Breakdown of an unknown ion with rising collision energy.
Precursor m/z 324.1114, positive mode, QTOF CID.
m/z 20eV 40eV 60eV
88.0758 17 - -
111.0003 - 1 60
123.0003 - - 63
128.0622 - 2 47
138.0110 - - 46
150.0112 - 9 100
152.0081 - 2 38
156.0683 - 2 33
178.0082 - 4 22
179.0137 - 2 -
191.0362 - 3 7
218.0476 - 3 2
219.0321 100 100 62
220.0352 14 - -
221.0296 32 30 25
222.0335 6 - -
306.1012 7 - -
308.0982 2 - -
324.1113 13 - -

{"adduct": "[M+H]+", "formula": "C15H18ClN3O3", "smiles": "Cc1nn(-c2ccc(Cl)cc2)cc1C(=O)NC(C)(CO)CO"}
